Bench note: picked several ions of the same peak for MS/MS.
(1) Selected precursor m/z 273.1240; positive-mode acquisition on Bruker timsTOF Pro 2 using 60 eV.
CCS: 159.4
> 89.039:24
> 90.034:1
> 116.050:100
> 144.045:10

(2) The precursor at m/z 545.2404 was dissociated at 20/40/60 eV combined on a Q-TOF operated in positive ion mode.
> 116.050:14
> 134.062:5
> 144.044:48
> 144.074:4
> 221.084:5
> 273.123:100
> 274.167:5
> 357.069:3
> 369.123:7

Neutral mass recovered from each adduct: 272.1167 from 273.1240 as [M+H]+, 272.1166 from 545.2404 as [2M+H]+.
Candidate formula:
C15H16N2O3
Major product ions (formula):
from the [2M+H]+ precursor, 273.123 C15H17N2O3+, 144.044 C9H6NO+, 116.050 C8H6N+
What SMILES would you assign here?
c1c[nH]c2ccc(C(=O)N3CCCC(C(=O)O)C3)cc12
